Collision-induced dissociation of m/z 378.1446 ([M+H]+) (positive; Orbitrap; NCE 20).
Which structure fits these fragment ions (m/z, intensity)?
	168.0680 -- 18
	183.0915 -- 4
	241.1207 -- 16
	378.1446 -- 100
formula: C21H19N3O4
precursor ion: C21H20N3O4+
fragments: 168.0680 C11H8N2+
groups: amide; benzene ring; pyridine
name: N-([2,4'-bipyridin]-3-ylmethyl)-2-(benzo[d][1,3]dioxol-5-yloxy)propanamide
smiles: CC(Oc1ccc2c(c1)OCO2)C(=O)NCc1cccnc1-c1ccncc1
